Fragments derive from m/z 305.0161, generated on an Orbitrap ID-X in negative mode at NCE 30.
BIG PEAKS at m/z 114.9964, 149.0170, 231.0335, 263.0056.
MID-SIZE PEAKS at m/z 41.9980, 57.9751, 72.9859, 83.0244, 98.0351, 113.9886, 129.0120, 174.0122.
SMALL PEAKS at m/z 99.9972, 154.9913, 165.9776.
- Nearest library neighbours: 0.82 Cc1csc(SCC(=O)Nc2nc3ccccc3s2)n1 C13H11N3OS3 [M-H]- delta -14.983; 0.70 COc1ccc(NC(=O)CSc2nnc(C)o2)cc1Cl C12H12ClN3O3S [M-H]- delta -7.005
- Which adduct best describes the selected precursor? [M-H]-
- Molecular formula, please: C12H10N4O2S2
- Formula, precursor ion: C12H9N4O2S2-
- Peak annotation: 263.0056 C10H7N4OS2-, 149.0170 C7H5N2S-, 114.9964 C3H3N2OS-, 113.9886 C3H2N2OS-, 83.0244 C3H3N2O-, 72.9859 CHN2S-, 57.9751 CNS-, 41.9980 CNO-
- Diagnostic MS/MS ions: 41.9980 = cyanate
- SMILES: Cc1nnc(SCC(=O)Nc2nc3ccccc3s2)o1
